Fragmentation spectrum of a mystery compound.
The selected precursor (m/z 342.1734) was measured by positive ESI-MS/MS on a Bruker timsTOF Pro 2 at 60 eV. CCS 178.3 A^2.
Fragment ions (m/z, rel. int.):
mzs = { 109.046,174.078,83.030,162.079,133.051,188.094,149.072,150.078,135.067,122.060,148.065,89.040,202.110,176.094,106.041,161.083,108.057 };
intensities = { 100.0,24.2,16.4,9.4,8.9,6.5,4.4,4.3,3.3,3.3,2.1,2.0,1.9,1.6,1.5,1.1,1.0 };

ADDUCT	[M+H]+
FORMULA	C18H20FN5O
GROUPS	aniline nitrogen; benzene ring; imidazole; pyrimidine; aryl fluoride
NAME	N-[(3-fluorophenyl)methyl]-9-methyl-N-[(oxolan-2-yl)methyl]-9H-purin-6-amine
SMILES	Cn1cnc2c(N(Cc3cccc(F)c3)CC3CCCO3)ncnc21
